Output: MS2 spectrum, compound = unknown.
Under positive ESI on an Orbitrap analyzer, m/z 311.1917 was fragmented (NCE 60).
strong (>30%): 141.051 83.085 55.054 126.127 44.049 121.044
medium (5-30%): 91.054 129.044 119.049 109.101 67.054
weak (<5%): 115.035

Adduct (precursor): [M+H]+
Monoisotopic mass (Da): 310.1857
Deduce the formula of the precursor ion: C17H25F2N2O+
Peak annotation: 141.051 C8H7F2+; 126.127 C8H16N+; 121.044 C8H6F+; 109.101 C8H13+; 91.054 C7H7+; 83.085 C6H11+; 55.054 C4H7+; 44.049 C2H6N+
The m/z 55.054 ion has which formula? C4H7+
Precursor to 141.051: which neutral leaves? C9H18N2O
Are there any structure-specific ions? 91.054 = benzyl/tropylium
Which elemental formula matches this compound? C17H24F2N2O
Rings/DBs: 6
Functional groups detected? amide; primary amine; benzene ring; aryl fluoride
Q: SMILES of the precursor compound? O=C(NC(C)c1ccc(F)c(F)c1)C(N)CC1CCCCC1
